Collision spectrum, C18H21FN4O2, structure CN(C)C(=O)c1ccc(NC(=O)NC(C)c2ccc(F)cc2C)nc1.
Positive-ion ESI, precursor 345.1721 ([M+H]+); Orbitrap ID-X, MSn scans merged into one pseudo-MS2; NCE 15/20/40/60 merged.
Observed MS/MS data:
ms2 <- data.frame(mz_values = c(66.0337, 72.0443, 78.0338, 91.0541, 106.0287, 109.0447, 115.0541, 117.0696, 121.0396, 123.0552, 137.0759, 147.0188, 149.0345, 166.0975, 192.0767, 209.1034),
  intensity_values = c(15, 44, 18, 36, 11, 9, 43, 27, 47, 28, 82, 21, 37, 47, 86, 100))
